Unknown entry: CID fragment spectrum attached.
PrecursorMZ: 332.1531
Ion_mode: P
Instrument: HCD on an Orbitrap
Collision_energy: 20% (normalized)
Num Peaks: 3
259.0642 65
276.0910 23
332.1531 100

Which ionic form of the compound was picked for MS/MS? [M+H]+
Neutral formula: C16H21N5OS
Predicted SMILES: CC(C)(C)NC(=O)CSc1nnc2n1CCN2c1ccccc1
